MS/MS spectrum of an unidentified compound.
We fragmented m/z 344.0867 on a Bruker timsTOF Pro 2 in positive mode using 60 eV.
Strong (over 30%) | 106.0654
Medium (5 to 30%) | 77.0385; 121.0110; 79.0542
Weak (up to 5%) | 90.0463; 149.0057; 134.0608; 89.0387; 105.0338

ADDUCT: [M+H]+
FRAGMENTS: 121.0110 C7H5S+, 106.0654 C7H8N+, 77.0385 C6H5+
FORMULA: C17H14FN3O2S
RDBE: 12
SMILES: NC(=O)c1ccc(CSc2nnc(Cc3ccccc3F)o2)cc1
